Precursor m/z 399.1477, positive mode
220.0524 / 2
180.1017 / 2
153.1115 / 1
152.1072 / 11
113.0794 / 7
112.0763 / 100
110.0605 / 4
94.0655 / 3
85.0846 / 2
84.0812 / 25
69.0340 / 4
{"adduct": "[M+H]+", "neutral_mass": "398.1397", "formula": "C22H23ClN2O3", "fragments": "152.1072 C9H14NO+; 112.0763 C6H10NO+; 110.0605 C6H8NO+; 84.0812 C5H10N+; 69.0340 C4H5O+", "smiles": "O=C(Nc1ccccc1Oc1ccccc1Cl)C1CCN(C(=O)C2CC2)CC1", "instrument": "Bruker timsTOF Pro 2", "collision_energy": "40 eV", "ccs": "191.8"}
